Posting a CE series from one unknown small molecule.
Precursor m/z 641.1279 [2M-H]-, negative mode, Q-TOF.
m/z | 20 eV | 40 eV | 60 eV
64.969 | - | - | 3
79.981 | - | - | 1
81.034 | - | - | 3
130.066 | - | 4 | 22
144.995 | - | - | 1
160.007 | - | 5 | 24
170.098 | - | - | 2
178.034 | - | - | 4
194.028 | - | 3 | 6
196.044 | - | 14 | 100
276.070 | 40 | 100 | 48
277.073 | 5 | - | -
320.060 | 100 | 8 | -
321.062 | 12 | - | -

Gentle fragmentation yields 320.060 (C15H14NO5S-) as the main ion, while stronger fragmentation makes 196.044 (C9H10NO2S-) the main ion.
Fragments	320.060 C15H14NO5S-; 276.070 C14H14NO3S-; 196.044 C9H10NO2S-; 160.007 C5H6NO3S-; 130.066 C9H8N-
Formula	C15H15NO5S
Smiles	Cc1oc(C(=O)O)cc1S(=O)(=O)NC1CCc2ccccc21
